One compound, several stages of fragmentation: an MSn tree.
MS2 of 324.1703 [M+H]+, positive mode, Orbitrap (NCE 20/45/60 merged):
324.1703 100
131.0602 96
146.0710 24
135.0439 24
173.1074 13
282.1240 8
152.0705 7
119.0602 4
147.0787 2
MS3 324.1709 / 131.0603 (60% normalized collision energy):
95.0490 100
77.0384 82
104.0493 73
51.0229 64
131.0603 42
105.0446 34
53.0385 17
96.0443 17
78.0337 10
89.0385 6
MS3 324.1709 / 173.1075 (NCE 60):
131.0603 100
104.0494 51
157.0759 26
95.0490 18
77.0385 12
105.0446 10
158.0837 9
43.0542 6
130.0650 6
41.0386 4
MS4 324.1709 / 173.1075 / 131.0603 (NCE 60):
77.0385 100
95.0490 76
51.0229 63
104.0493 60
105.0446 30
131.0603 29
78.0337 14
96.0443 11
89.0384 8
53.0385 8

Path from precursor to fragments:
C19H22N3O2+, minus C11H15NO2 gives C8H7N2+
C19H22N3O2+, minus C8H9NO2 gives C11H13N2+, minus C3H6 gives C8H7N2+
Q: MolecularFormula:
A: C19H21N3O2
Q: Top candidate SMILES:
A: COc1ccccc1C(=O)NCc1ccc2c(c1)ncn2C(C)C
Q: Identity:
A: 2-METHOXY-N-{[1-(PROPAN-2-YL)-1H-1,3-BENZODIAZOL-5-YL]METHYL}BENZAMIDE
